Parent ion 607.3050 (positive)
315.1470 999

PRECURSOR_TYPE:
[2M+Na]+
Enter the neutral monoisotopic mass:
292.1576
Which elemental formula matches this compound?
C19H20N2O
For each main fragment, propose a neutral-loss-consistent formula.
315.1470 C19H20N2NaO+
Instrument:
Bruker timsTOF Pro 2
Which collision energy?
20 eV
CCS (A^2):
247.9
